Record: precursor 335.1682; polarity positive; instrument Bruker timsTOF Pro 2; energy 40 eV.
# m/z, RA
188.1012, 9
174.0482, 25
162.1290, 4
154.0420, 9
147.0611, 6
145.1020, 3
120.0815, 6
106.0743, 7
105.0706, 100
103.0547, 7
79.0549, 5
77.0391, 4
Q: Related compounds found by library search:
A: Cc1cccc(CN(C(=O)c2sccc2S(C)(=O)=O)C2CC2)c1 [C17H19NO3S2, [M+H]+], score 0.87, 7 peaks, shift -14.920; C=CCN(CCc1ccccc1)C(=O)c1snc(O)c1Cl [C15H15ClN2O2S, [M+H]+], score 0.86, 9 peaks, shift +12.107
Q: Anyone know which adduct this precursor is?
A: [M+H]+
Q: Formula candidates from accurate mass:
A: C17H20F2N4O (+1.2 ppm), C9H24F2N6O3S (+3.2 ppm), C18H29Cl2F (-6.3 ppm); 40 CHNOPSFCl formulas within 10 ppm
Q: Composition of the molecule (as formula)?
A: C17H20F2N4O
Q: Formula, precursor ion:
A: C17H21F2N4O+
Q: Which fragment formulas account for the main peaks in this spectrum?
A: 174.0482 C6H6F2N3O+; 154.0420 C6H5FN3O+; 103.0547 C8H7+; 77.0391 C6H5+
Q: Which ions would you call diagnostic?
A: 77.0391 = phenyl
Q: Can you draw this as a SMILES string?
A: C=CCN(CCc1ccccc1)C(=O)Nc1ccn(CC(F)F)n1
Q: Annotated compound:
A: 3-[1-(2,2-difluoroethyl)-1H-pyrazol-3-yl]-1-(2-phenylethyl)-1-(prop-2-en-1-yl)urea
